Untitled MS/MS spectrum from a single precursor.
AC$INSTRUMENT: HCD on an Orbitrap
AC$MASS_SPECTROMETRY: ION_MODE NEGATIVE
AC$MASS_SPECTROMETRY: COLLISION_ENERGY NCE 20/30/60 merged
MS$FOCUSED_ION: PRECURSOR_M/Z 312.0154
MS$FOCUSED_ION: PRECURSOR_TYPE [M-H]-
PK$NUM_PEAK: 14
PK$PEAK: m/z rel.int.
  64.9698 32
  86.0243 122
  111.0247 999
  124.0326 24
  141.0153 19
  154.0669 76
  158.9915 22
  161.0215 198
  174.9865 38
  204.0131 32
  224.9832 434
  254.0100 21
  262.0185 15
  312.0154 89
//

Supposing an [M-H]- ion, M works out to 312.0154 + 1.0073 = 313.0227 Da.
Against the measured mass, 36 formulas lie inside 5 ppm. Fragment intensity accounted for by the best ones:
C8H13ClN3O6P -1.2 ppm, 96%
C10H10F3NO5S -1.6 ppm, 100%
C7H13FN5O2PS2 -1.8 ppm, 99%
Coverage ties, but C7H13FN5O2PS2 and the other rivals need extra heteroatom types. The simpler C10H10F3NO5S is right (-1.6 ppm; RDBE 5).
The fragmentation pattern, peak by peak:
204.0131 C7H7FNO3S-, loss of C3H2F2O2
161.0215 C7H4F3O-, loss of C3H5NO4S
111.0247 C6H4FO-, loss of C4H5F2NO4S
86.0243 C3H4NO2-, loss of C7H5F3O3S
64.9698 HO2S-, loss of C10H8F3NO3
Fragment-to-structure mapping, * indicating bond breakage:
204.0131 *Oc1ccc(F)cc1S(=O)(=O)N(*)C
161.0215 *c1cc(F)ccc1OC(F)F
111.0247 *Oc1ccc(F)cc1*
86.0243 *N(C)CC(=O)O
Formula C10H10F3NO5S - structure Fc1ccc(OC(F)F)c(S(=O)(=O)N(C)CC(=O)O)c1.
